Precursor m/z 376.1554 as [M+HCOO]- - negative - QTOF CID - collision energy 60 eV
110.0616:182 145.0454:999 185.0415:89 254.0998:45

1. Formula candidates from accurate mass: C14H25N3O4S (+1.9 ppm), C19H22FNO3 (-3.5 ppm), C12H22FN7OS (-5.6 ppm), C15H26NO5P (+7.1 ppm), C9H23F2N7O2S (-9.1 ppm); 44 CHNOPSFCl formulas within 10 ppm
2. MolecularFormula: C19H22FNO3
3. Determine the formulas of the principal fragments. 254.0998 C16H13FNO-; 185.0415 C12H6FO-; 145.0454 C10H6F-; 110.0616 C6H8NO-
4. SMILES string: O=C(NC(CCO)C1CCOCC1)c1ccc(F)c2ccccc12
